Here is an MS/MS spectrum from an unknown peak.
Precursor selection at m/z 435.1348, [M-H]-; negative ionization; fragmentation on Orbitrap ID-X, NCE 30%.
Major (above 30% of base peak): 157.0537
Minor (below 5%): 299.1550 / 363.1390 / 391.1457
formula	C22H21ClN6O2
groups	carboxylic acid, benzene ring, imidazole, aryl chloride
name	Losartan carboxylic acid
smiles	CCCCc1nc(Cl)c(C(=O)O)n1Cc1ccc(-c2ccccc2-c2nn[nH]n2)cc1
